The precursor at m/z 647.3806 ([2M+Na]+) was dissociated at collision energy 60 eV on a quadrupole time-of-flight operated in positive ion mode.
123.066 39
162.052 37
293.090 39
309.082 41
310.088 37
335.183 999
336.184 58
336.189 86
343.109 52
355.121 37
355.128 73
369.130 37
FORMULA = C18H24N4O
FRAGMENTS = 335.183 C18H24N4NaO+
NAME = 4-(1,3-dimethyl-1H-pyrazole-4-carbonyl)-3-ethyl-1-methyl-2,3,4,5-tetrahydro-1H-1,4-benzodiazepine
SMILES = CCC1CN(C)c2ccccc2CN1C(=O)c1cn(C)nc1C
